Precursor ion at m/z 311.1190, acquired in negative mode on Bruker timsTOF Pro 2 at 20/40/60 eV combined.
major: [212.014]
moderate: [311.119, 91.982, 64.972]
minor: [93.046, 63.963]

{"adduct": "[M-H]-", "candidate_formulas": "C13H18ClFN6 (-0.9 ppm), C11H14F2N8O (+1.3 ppm), C13H20N4O3S (+2.1 ppm), C10H18F6N2O2 (-3.1 ppm); 41 CHNOPSFCl formulas within 10 ppm", "formula": "C13H20N4O3S", "rdbe": "6", "smiles": "N(CC(=O)Nc1ccccn1)S(=O)(=O)N1CCCC(C)C1", "name": "2-{[(3-methylpiperidin-1-yl)sulfonyl]amino}-N-(pyridin-2-yl)acetamide"}
